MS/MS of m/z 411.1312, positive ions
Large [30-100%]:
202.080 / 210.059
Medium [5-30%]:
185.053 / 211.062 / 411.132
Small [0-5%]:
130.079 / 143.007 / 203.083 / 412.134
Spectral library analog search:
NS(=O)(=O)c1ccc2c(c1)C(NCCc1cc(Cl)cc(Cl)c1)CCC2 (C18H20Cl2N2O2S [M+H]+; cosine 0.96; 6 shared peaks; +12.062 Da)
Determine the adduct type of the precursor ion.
[M+H]+
Exact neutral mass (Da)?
410.1231
What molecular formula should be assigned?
C20H24ClFN2O2S
Sum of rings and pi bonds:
9
Identity:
8-{[2-(3-chloro-2-fluorophenyl)-2-methylpropyl]amino}-5,6,7,8-tetrahydronaphthalene-2-sulfonamide
Canonical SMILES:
CC(C)(CNC1CCCc2ccc(S(N)(=O)=O)cc21)c1cccc(Cl)c1F
Instrument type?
Bruker timsTOF Pro 2
Which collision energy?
20 eV
CCS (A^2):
191.5
